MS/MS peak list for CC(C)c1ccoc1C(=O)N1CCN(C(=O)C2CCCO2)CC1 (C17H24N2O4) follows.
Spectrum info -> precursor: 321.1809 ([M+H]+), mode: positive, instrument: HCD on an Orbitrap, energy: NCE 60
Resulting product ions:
{"mz": [71.049,137.059,91.054,81.069,109.028,109.064,79.054,95.049], "intensity": [100,67,48,40,34,32,29,17], "annotation": ["C4H7O+","C8H9O2+","C7H7+","C6H9+","C6H5O2+","C7H9O+","C6H7+","C6H7O+"]}
